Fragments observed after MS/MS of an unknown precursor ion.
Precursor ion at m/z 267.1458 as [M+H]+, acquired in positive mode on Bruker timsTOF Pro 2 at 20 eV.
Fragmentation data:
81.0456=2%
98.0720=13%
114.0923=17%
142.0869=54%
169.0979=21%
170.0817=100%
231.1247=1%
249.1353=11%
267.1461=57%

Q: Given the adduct [M+H]+, what is the neutral mass? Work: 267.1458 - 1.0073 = 266.1385 Da.
Formula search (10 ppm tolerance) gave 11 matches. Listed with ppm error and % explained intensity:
C9H19FN4O4 -1.9 ppm, 44%
C12H18N4O3 +2.4 ppm, 99%
C10H20F2N4S +3.2 ppm, 60%
C10H23N2O4P -3.8 ppm, 44%
C7H19ClN8O +5.6 ppm, 99%
Parsimony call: C12H18N4O3 (+2.4 ppm, RDBE 6) beats C7H19ClN8O, which covers the fragments equally but needs more heteroatom kinds.
Fragment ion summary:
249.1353 C12H17N4O2+, loss of water (H2O)
170.0817 C8H12NO3+, loss of C4H7N3
169.0979 C8H13N2O2+, loss of C4H6N2O
142.0869 C7H12NO2+, loss of C5H7N3O
114.0923 C6H12NO+, loss of C6H7N3O2
98.0720 C4H8N3+, loss of C8H11NO3
Putative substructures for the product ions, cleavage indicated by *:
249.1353 *C1CCCCN(CC(=O)NCc2ncc[nH]2)C1=O
170.0817 *C(=O)CN1CCCCC(O)C1=O
169.0979 *NC(=O)CN1CCCCC(*)C1=O
142.0869 *CN1CCCCC(O)C1=O
Final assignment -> 2-(3-hydroxy-2-oxoazepan-1-yl)-N-[(1H-imidazol-2-yl)methyl]acetamide, C12H18N4O3, O=C(CN1CCCCC(O)C1=O)NCc1ncc[nH]1
